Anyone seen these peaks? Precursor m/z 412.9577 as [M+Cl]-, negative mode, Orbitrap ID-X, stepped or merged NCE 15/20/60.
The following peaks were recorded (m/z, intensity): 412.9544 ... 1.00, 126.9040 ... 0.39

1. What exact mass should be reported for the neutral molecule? 377.9877
2. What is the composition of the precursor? C12H12ClFIN2O3-
3. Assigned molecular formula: C12H12FIN2O3
4. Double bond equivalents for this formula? 7
5. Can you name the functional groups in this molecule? amide, carbamate, benzene ring, aryl fluoride
6. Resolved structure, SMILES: c1cc(N2CC(CNC(C)=O)OC2=O)cc(F)c1I
